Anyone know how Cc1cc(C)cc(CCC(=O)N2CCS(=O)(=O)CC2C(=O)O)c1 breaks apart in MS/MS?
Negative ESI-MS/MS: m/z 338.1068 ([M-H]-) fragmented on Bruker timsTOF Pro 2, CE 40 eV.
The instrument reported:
Major (> 30 %): [202.124 [C13H16NO-]]
Moderate (5–30 %): [159.081 [C11H11O-], 175.113 [C12H15O-], 131.086 [C10H11-]]
